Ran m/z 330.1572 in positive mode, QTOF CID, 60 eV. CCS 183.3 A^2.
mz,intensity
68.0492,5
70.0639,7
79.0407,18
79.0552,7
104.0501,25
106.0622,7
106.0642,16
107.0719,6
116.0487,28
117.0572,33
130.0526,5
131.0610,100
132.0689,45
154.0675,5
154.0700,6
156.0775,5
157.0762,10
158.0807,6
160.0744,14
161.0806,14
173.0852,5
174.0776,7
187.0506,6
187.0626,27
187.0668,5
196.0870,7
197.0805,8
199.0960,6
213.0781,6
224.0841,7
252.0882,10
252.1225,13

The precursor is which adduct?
[M+H]+
Which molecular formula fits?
C16H19N5O3
Structure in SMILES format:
COC(=O)N1CCCC(C(=O)Nc2cc(-c3ccncc3)n[nH]2)C1
